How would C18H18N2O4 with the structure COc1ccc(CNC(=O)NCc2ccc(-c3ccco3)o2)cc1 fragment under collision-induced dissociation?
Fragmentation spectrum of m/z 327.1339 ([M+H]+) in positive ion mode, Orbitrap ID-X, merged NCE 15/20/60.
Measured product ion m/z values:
91.0539 209 C7H7+
95.0124 51
119.0488 49 C8H7O+
121.0644 70 C8H9O+
147.0437 999 C9H7O2+
173.0595 21
219.0764 22 C11H11N2O3+
327.1328 32 C18H19N2O4+
